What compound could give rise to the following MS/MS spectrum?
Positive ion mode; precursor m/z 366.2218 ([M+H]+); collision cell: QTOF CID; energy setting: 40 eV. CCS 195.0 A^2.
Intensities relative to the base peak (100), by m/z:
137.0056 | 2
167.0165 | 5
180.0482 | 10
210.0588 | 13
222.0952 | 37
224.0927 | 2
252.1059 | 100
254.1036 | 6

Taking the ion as [M+H]+, the neutral mass is 366.2218 - 1.0073 = 365.2145 Da.
Elemental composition C19H31N3O2S (+2.3 ppm, RDBE 6), picked from 33 formulas within 10 ppm.
Explained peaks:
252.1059 C13H18NO2S+, loss of C6H14N2
222.0952 C12H16NOS+, loss of C7H16N2O
210.0588 C10H12NO2S+, loss of C9H20N2
180.0482 C9H10NOS+, loss of C10H22N2O
167.0165 C8H7O2S+, loss of C11H25N3
Likely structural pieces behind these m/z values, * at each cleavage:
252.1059 *CCN(CCC)C(=O)c1cc2c(s1)CCOC2
167.0165 *C(=O)c1cc2c(s1)CCOC2
This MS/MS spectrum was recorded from CCCN(CCN1CCN(CC)CC1)C(=O)c1cc2c(s1)CCOC2, which has the formula C19H31N3O2S.
Exact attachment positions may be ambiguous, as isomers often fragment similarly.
